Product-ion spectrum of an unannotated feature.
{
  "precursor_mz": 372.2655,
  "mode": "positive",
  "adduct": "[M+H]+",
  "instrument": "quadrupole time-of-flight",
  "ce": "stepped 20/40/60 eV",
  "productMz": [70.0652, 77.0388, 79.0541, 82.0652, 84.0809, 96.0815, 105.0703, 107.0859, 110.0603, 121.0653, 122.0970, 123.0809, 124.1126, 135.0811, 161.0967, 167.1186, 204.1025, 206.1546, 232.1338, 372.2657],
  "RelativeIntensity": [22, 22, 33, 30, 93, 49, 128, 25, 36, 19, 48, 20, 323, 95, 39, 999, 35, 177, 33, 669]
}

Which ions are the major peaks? 206.1546 C13H20NO+, 167.1186 C9H15N2O+, 135.0811 C9H11O+, 124.1126 C8H14N+, 122.0970 C8H12N+, 105.0703 C8H9+, 96.0815 C6H10N+, 84.0809 C5H10N+. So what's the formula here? C22H33N3O2. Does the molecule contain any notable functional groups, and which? tertiary amine; urea; benzene ring; piperidine. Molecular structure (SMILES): Cc1ccc(C)c(OC2CCN(C(=O)NC3CCN(C4CC4)CC3)CC2)c1.
